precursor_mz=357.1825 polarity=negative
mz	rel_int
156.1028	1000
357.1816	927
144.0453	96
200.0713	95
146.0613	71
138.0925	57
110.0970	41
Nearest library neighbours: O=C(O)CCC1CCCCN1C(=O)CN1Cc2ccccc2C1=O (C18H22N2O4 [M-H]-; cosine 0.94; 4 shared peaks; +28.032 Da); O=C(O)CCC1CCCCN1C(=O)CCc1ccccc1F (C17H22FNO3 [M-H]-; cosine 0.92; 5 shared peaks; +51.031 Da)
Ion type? [M-H]-
What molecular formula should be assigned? C20H26N2O4
Can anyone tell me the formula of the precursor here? C20H25N2O4-
Annotate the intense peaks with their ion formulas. 200.0713 C12H10NO2-, 156.1028 C8H14NO2-, 146.0613 C9H8NO-, 144.0453 C9H6NO-, 138.0925 C8H12NO-
Note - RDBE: 9
Structure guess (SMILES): O=C(O)CCC1CCCCN1C(=O)CCC1Cc2ccccc2NC1=O
Can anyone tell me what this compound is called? 3-{1-[3-(2-oxo-1,2,3,4-tetrahydroquinolin-3-yl)propanoyl]piperidin-2-yl}propanoic acid
Instrument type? Bruker timsTOF Pro 2
Collision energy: 20/40/60 eV combined
CCS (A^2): 193.5
